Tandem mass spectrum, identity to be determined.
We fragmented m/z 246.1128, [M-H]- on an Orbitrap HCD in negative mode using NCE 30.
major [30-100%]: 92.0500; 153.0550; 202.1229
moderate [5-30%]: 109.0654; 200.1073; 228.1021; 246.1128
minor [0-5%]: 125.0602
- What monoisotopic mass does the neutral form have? 247.1208
- Main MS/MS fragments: 202.1229 C13H16NO-, 153.0550 C8H9O3-, 92.0500 C6H6N-
- Neutral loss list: CO2 (carbon dioxide) to 202.1229
- Neutral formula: C14H17NO3
- Report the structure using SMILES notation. C(=O)(Nc1ccccc1)C1CCCCC1C(=O)O
